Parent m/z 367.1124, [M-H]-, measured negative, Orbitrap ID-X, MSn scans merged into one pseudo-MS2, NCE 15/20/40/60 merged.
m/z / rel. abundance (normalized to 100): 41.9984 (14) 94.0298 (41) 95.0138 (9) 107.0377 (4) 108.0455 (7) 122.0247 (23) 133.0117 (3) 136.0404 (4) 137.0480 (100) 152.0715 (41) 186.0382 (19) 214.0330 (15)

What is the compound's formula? C20H20N2O3S. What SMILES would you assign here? COc1cc(NC(=O)NCc2ccccc2-c2ccsc2)cc(OC)c1.
